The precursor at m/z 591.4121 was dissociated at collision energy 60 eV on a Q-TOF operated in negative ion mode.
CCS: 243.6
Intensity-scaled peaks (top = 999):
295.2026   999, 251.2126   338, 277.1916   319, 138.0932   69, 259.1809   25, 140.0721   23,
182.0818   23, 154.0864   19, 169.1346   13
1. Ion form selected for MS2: [2M-H]-
2. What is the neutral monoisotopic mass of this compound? 296.2100
3. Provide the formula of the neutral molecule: C16H28N2O3
4. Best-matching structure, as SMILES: CC1CCCC(C(=O)O)N1CC(=O)NCC1CCCCC1
